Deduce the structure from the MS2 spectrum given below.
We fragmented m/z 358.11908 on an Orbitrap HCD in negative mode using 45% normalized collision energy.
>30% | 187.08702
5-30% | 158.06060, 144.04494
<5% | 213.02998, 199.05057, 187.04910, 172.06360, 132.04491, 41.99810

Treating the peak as [M-H]- leaves a neutral of 358.11908 + 1.0073 = 359.1264 Da.
44 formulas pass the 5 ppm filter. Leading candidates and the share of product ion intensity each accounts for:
C11H15F2N9O3 -0.7 ppm, 99%
C15H18N7O2P +1.1 ppm, 99%
C21H17N3O3 -1.8 ppm, 99%
C12H19FN7O3P -2.1 ppm, 100%
Tie-break: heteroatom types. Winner C21H17N3O3 (-1.8 ppm, RDBE 15); runner-up C12H19FN7O3P needs more element kinds.
Assign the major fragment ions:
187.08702 C11H11N2O-, loss of C10H5NO2
158.06060 C10H8NO-, loss of C11H8N2O2
144.04494 C9H6NO-, loss of C12H10N2O2
Explained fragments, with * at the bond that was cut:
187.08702 *N1CCC2(C1)C(=O)Nc1ccccc12
144.04494 *c1c[nH]c(=O)c2ccccc12
We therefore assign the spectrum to O=C(c1c[nH]c(=O)c2ccccc12)N1CCC2(C1)C(=O)Nc1ccccc12, a compound of formula C21H17N3O3.
